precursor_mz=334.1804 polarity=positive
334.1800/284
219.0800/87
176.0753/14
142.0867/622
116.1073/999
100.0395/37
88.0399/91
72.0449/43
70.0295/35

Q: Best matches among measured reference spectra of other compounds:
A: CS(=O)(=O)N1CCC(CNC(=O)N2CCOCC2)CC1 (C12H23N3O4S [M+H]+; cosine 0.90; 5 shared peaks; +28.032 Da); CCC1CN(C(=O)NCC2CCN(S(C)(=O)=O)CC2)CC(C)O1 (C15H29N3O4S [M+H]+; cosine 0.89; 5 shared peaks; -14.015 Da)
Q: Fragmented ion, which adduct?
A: [M+H]+
Q: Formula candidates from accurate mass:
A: C14H27N3O4S (+2.7 ppm), C17H24ClN5 (+3.3 ppm), C12H24FN7OS (-4.8 ppm), C15H28FN3S2 (+6.8 ppm), C20H22F3N (+8.1 ppm); 32 CHNOPSFCl formulas within 10 ppm
Q: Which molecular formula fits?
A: C14H27N3O4S
Q: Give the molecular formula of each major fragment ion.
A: 219.0800 C8H15N2O3S+, 142.0867 C7H12NO2+, 116.1073 C6H14NO+, 88.0399 C3H6NO2+, 72.0449 C3H6NO+
Q: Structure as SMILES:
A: CCC1COCCN1C(=O)NCC1CCN(S(C)(=O)=O)CC1
Q: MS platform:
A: Bruker timsTOF Pro 2
Q: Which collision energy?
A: 20 eV
Q: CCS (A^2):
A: 254.2
